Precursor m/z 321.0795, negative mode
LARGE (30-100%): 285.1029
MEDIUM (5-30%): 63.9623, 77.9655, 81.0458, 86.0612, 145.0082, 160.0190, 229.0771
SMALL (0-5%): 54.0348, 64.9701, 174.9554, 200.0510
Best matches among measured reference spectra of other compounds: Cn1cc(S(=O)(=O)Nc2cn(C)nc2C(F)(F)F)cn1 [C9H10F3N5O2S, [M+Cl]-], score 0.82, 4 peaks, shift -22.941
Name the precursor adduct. [M+Cl]-
Formulas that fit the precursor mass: C11H18N4O3S (+0.5 ppm), C12H24Cl2O3 (-0.5 ppm), C8H16F2N4O5 (+4.3 ppm); 15 CHNOPSFCl formulas within 5 ppm
So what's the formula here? C11H18N4O3S
Annotate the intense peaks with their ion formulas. 285.1029 C11H17N4O3S-; 229.0771 C8H13N4O2S-; 160.0190 C4H6N3O2S-; 145.0082 C4H5N2O2S-; 86.0612 C4H8NO-; 81.0458 C4H5N2-; 77.9655 NO2S-; 63.9623 O2S-
Which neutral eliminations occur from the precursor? ClH (hydrogen chloride) to 285.1029
Functional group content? amide, sulfonamide, pyrrolidine, pyrazole
Give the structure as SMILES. CCC(=O)N1CCC(NS(=O)(=O)c2ccnn2C)C1
MS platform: Orbitrap ID-X
CE: merged NCE 15/20/60
